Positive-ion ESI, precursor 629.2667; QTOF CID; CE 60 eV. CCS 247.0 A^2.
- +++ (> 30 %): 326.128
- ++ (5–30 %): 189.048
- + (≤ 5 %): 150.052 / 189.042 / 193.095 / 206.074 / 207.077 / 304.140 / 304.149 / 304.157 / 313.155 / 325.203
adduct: [2M+Na]+
formula: C16H18FN3O2
fragments: 150.052 C6H9NNaO2+
groups: amide; benzene ring; pyrazole; aryl fluoride
smiles: CC1(NC(=O)c2ccn(-c3ccc(F)cc3)n2)CCCOC1
